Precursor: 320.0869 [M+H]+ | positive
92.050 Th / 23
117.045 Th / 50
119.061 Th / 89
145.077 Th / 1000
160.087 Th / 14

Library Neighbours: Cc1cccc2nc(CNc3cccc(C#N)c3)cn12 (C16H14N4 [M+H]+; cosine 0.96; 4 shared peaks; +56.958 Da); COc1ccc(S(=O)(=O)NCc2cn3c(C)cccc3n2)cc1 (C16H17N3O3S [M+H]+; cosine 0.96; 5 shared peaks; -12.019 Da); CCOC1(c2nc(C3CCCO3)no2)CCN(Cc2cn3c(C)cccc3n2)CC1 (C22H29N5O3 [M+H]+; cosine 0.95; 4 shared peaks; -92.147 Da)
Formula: C15H14FN3O2S
Fragments: 119.061 C7H7N2+; 117.045 C7H5N2+
Smiles: Cc1cccc2nc(CNS(=O)(=O)c3ccc(F)cc3)cn12
Instrument: Bruker timsTOF Pro 2
Collision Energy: 40 eV
Ccs: 171.3
